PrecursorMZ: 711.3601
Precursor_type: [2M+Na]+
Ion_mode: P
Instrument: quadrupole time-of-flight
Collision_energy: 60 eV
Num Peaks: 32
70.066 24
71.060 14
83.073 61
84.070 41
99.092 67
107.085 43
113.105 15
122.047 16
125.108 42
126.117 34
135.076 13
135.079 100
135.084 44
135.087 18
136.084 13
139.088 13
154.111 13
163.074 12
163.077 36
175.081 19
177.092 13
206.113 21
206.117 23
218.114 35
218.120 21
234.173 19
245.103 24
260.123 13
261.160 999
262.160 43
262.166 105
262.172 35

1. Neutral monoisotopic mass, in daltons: 344.1848
2. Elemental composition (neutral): C18H24N4O3
3. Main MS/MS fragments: 163.077 C10H11O2+; 125.108 C7H13N2+; 99.092 C5H11N2+; 84.070 C4H8N2+; 83.073 C5H9N+
4. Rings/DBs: 9
5. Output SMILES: Cc1ccc(OC(C)C(=O)N2CCN(Cc3noc(C)n3)CC2)cc1
6. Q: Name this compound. 1-{4-[(5-methyl-1,2,4-oxadiazol-3-yl)methyl]piperazin-1-yl}-2-(4-methylphenoxy)propan-1-one
